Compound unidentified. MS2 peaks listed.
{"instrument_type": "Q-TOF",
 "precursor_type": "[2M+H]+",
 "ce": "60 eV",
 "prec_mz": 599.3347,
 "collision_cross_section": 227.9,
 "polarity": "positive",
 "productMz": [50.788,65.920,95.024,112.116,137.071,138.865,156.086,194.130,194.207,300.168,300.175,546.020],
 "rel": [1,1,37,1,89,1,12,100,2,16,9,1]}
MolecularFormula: C17H21N3O2. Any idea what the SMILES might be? CC1CN(C(=O)c2ccn(C(C)C)n2)Cc2ccccc2O1.
